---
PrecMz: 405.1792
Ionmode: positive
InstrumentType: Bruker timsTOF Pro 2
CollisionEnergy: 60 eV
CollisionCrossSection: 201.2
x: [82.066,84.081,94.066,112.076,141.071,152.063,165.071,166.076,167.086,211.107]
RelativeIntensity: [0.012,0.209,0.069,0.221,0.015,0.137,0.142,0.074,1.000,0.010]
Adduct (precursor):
[M+H]+
Determine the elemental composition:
C22H23F3N2O2
Which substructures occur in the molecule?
amide; benzene ring; piperidine; trifluoromethyl
Annotated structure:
O=C(NCC(F)(F)F)C1CCN(C(=O)Cc2ccc(-c3ccccc3)cc2)CC1
What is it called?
1-(2-{[1,1'-biphenyl]-4-yl}acetyl)-N-(2,2,2-trifluoroethyl)piperidine-4-carboxamide
